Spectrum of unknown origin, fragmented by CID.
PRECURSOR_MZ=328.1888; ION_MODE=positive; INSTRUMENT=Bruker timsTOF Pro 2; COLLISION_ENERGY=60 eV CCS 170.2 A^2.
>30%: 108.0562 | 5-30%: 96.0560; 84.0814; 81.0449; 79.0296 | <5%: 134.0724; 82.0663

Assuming [M+H]+, subtracting the adduct gives 328.1888 - 1.0073 = 327.1815 Da for the neutral.
Accurate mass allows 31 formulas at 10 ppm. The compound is C16H21N7O (+2.3 ppm, 10 rings plus double bonds).
Taking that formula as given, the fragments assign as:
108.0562 C5H6N3+, loss of C11H16N4O
96.0560 C4H6N3+, loss of C12H16N4O
84.0814 C5H10N+, loss of C11H12N6O; tetrahydropyridinium (piperidine type)
81.0449 C4H5N2+, loss of C12H17N5O
79.0296 C4H3N2+, loss of C12H19N5O
Assign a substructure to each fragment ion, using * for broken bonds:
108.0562 *CNc1ncccn1
84.0814 *C1CCN(*)CC1
Structure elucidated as c1ccnc(NCCC(=O)N2CCC(Nc3cccnn3)CC2)n1; its formula is C16H21N7O.
